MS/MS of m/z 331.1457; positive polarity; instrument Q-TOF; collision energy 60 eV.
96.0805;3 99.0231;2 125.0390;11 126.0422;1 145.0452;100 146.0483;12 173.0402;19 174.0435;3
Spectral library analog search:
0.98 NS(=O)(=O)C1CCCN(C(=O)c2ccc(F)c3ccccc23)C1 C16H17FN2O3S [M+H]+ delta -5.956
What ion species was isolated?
[M+H]+
What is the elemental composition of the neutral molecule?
C18H19FN2O3
Ion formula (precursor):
C18H20FN2O3+
Annotation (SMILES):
NC(=O)CC1(O)CCCN(C(=O)c2ccc(F)c3ccccc23)C1
Which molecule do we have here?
2-[1-(4-fluoronaphthalene-1-carbonyl)-3-hydroxypiperidin-3-yl]acetamide
